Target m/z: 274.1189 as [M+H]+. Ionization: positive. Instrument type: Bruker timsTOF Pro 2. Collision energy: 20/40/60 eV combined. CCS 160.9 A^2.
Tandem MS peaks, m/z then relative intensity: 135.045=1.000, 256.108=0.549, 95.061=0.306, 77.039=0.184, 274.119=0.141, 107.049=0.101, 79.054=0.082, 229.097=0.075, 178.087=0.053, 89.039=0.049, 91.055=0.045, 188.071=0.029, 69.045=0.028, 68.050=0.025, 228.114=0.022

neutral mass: 273.1113
precursor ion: C14H16N3O3+
fragments: 256.108 C14H14N3O2+; 178.087 C10H12NO2+; 135.045 C8H7O2+; 107.049 C7H7O+; 95.061 C5H7N2+; 89.039 C7H5+; 79.054 C6H7+; 77.039 C6H5+
neutral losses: H2O (water) to 256.108
diagnostic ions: 91.055 = benzyl/tropylium; 77.039 = phenyl
formula: C14H15N3O3
rdbe: 9
groups: carboxylic acid, amide, benzene ring, pyrazole
smiles: CC(C(=O)NCc1cccc(C(=O)O)c1)n1cccn1
